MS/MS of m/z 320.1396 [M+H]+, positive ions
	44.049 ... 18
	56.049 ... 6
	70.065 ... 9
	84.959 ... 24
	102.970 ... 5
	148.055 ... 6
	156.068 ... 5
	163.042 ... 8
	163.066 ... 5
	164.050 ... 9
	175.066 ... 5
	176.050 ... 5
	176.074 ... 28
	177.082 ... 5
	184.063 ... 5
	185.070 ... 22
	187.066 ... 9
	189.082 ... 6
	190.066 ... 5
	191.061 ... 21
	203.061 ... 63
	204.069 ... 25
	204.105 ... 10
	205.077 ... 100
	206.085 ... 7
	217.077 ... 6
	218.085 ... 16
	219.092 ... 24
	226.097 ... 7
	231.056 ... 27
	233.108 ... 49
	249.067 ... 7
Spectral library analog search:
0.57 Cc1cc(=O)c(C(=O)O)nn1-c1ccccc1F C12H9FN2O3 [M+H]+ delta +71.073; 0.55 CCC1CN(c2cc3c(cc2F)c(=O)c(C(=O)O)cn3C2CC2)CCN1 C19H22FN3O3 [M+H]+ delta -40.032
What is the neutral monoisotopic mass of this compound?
319.1332
Chemical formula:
C16H18FN3O3
Write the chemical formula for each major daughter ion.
233.108 C13H14FN2O+, 231.056 C12H8FN2O2+, 205.077 C11H10FN2O+, 203.061 C11H8FN2O+, 176.074 C10H9FN2+
Calc. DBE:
9
Detected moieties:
carboxylic acid; secondary amine; aniline nitrogen; benzene ring; pyridine; piperazine; aryl fluoride
Proper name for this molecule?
norfloxacin
Resolved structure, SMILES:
CCn1cc(C(=O)O)c(=O)c2cc(F)c(N3CCNCC3)cc21
MS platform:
Orbitrap ID-X
Which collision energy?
NCE 60
